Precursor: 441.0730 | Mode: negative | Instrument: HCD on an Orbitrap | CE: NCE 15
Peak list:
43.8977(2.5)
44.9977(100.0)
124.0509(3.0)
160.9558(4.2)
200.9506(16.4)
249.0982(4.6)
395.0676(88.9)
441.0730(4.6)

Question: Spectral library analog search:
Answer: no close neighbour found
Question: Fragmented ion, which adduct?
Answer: [M+HCOO]-
Question: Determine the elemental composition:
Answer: C17H18Cl2N4O3
Question: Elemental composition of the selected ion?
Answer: C18H19Cl2N4O5-
Question: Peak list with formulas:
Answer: 395.0676 C17H17Cl2N4O3-; 249.0982 C11H13N4O3-; 200.9506 C8H3Cl2O2-
Question: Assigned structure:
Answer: c1(NC(C)=O)cnn(C2CCN(C(=O)COc3ccc(Cl)cc3Cl)C2)c1
